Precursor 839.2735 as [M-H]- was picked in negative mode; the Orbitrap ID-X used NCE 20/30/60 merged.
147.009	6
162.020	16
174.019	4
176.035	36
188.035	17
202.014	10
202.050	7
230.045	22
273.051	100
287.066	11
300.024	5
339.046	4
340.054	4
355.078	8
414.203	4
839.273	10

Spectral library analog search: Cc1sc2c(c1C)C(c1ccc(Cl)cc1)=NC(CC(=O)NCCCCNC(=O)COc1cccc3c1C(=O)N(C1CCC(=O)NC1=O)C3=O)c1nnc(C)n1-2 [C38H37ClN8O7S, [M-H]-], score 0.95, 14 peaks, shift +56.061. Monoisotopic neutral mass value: 840.2820. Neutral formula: C42H45ClN8O7S. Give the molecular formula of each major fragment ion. 414.203 C22H28N3O5-; 176.035 C9H6NO3-; 162.020 C8H4NO3-; 147.009 C8H3O3-. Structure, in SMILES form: Cc1sc2c(c1C)C(c1ccc(Cl)cc1)=NC(CC(=O)NCCCCCCCCNC(=O)COc1cccc3c1C(=O)N(C1CCC(=O)NC1=O)C3=O)c1nnc(C)n1-2. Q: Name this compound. dBET6.
